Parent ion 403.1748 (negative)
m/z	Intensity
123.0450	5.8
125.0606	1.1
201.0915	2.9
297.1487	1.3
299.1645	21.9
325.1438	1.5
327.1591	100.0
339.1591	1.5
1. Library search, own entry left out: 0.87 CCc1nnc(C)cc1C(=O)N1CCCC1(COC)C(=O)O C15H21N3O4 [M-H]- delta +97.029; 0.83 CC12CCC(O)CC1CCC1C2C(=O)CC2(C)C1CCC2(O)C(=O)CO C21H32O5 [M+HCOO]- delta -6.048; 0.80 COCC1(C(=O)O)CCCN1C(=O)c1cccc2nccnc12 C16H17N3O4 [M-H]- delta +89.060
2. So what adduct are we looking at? [M+HCOO]-
3. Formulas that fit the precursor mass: C16H26F4O4 (-0.3 ppm), C12H25F3N6OS (+0.9 ppm), C21H26O5 (-4.0 ppm); 30 CHNOPSFCl formulas within 5 ppm
4. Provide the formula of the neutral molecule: C21H26O5
5. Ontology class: Steroids and steroid derivatives / Hydroxysteroids
6. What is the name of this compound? prednisone
7. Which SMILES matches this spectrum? CC12C=CC(=O)C=C1CCC1C2C(=O)CC2(C)C1CCC2(O)C(=O)CO
8. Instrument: Orbitrap ID-X
9. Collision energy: 20% (normalized)
